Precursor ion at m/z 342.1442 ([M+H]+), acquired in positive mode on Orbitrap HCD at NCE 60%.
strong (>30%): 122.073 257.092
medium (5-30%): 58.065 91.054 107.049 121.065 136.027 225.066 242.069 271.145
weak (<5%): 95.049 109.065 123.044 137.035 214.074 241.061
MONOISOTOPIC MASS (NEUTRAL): 341.1376
Molecular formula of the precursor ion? C18H20N3O4+
Which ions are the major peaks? 257.092 C14H13N2O3+; 242.069 C13H10N2O3+; 225.066 C13H9N2O2+; 122.073 C8H10O+; 91.054 C7H7+
What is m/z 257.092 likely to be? C14H13N2O3+
Fragment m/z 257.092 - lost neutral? C4H7NO
Deduce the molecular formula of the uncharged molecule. C18H19N3O4
Rings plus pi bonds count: 11
Key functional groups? imide; methoxy; urea; benzene ring; pyridine
Output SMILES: CCC1NC(=O)N(c2ccc(Oc3ccc(C)c(OC)c3)nc2)C1=O
State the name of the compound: AUT1
